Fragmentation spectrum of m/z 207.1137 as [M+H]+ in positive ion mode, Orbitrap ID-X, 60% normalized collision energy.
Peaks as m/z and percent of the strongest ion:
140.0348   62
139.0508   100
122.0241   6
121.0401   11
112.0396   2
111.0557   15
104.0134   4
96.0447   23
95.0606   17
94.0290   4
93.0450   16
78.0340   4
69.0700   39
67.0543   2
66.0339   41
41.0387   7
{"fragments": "139.0508 C6H7N2O2+, 96.0447 C5H6NO+, 69.0700 C5H9+", "formula": "C11H14N2O2", "smiles": "O=C(O)c1ccnc(NC2CCCC2)c1", "name": "2-(CYCLOPENTYLAMINO)ISONICOTINIC ACID"}
